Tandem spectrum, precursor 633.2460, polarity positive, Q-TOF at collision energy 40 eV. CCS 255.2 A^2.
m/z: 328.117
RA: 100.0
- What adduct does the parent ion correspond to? [2M+Na]+
- Predicted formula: C17H15N5O
